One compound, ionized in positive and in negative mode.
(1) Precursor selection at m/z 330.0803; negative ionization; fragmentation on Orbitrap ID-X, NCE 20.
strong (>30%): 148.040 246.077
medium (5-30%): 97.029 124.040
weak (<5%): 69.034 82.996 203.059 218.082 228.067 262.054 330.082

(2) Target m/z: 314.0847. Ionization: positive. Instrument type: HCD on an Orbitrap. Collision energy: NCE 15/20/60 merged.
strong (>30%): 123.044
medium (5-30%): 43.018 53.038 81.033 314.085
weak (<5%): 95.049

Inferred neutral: 331.0876 from 330.0803 as [M-H]-, 331.0880 from 314.0847 as [M+H-H2O]+
formula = C17H17NO4S
fragments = from the [M-H]- precursor, 246.077 C13H12NO4-, 203.059 C11H9NO3-, 124.040 C6H6NO2-, 97.029 C5H5O2-
smiles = c1c(C)oc(C)c1C(=O)NCC(O)(c1ccoc1)c1cccs1
